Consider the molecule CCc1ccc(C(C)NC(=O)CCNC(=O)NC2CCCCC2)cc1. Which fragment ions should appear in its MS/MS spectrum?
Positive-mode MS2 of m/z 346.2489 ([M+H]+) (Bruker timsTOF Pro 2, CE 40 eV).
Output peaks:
peak_mz | 72.0448 | 89.0712 | 91.0546 | 105.0702 | 133.1018
Abundance | 5 | 6 | 2 | 26 | 100
label | C3H6NO+ | C3H9N2O+ | C7H7+ | C8H9+ | C10H13+
Collision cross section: 200.8
